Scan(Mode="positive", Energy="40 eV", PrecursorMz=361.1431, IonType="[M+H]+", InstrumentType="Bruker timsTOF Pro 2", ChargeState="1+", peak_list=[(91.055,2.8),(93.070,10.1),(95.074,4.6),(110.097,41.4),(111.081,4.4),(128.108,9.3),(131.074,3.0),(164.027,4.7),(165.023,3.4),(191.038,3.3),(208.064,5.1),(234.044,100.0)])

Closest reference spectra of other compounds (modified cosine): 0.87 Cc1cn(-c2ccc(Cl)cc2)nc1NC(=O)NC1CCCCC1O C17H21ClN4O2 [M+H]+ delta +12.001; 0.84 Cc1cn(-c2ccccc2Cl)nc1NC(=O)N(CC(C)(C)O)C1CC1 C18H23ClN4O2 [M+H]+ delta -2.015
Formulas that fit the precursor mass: C18H21ClN4O2 (+1.4 ppm), C11H17F5N6O2 (+7.0 ppm), C24H18F2O (+9.0 ppm); 92 CHNOPSFCl formulas within 10 ppm
Give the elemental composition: C18H21ClN4O2
Predicted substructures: urea, benzene ring, pyrazole, aryl chloride
Please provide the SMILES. Cc1cc(NC(=O)NC23CC2COC3(C)C)nn1-c1cccc(Cl)c1
